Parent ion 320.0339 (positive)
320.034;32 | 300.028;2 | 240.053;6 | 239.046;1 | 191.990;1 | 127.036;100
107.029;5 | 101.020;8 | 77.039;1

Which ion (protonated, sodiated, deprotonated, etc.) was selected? [M+H]+. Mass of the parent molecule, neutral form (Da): 319.0261. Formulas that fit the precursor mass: C11H3F2N7O3 (+0.3 ppm), C11H11F2N3O2S2 (+1.7 ppm), C15H11Cl2N3O (-4.1 ppm), C9H8F2N5O4P (-4.9 ppm); 76 CHNOPSFCl formulas within 10 ppm. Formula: C11H11F2N3O2S2. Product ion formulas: 240.053 C11H10F2N2S+, 107.029 C7H4F+. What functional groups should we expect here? sulfonamide, benzene ring, thiazole, aryl fluoride. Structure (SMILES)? CN(Cc1ccc(F)c(F)c1)c1ncc(S(N)(=O)=O)s1. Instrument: Bruker timsTOF Pro 2. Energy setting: stepped 20/40/60 eV. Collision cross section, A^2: 169.6.
